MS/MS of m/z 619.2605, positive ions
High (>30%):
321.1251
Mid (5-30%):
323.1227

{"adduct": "[2M+Na]+", "formula": "C14H22N2O3S", "instrument": "Bruker timsTOF Pro 2", "collision_energy": "20 eV", "ccs": "248.8"}
